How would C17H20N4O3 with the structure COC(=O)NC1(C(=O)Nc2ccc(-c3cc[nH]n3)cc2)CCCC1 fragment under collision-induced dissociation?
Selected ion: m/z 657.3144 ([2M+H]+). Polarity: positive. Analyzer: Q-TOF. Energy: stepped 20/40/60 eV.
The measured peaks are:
98.095 71 C6H12N+
107.059 29 C6H7N2+
142.086 603 C7H12NO2+
160.087 999 C9H10N3+
170.080 29 C8H12NO3+
329.162 672 C17H21N4O3+
Collision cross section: 258.4
